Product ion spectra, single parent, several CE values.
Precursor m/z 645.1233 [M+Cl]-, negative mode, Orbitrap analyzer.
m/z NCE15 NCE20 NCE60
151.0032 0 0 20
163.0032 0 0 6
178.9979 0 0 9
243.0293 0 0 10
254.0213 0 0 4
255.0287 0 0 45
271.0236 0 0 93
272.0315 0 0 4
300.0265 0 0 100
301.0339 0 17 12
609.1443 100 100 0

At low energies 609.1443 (C27H29O16-) dominates the spectrum; 300.0265 (C15H8O7-) does so at high energies.
- Fragmentation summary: 609.1443 C27H29O16-; 300.0265 C15H8O7-; 151.0032 C7H3O4-
- Assigned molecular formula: C27H30O16
- Biosynthetic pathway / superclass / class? Shikimates and Phenylpropanoids / Flavonoids / Flavonols
- Write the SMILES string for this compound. Oc1cc(O)cc2oc(-c3ccc(O)c(O)c3)c(OC3OC(COC4OC(C)C(O)C(O)C4O)C(O)C(O)C3O)c(=O)c12
- What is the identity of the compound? RUTIN
- Natural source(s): Hypericum perforatum, Styphnolobium japonicum, among others
